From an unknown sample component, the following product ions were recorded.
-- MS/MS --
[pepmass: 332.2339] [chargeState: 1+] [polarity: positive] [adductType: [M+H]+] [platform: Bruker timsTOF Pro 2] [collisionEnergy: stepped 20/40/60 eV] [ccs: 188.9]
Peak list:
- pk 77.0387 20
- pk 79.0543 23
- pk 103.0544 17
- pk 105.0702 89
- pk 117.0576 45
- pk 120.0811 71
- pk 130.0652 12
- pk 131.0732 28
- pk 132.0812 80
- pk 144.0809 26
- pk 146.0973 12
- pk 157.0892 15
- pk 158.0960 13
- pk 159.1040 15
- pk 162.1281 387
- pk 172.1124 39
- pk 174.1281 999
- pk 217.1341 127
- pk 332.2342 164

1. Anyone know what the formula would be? C19H29N3O2
2. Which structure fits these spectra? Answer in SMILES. C1CCN(c2cc(C)ccc2CNC(=O)NC2CCC(O)CC2)C1
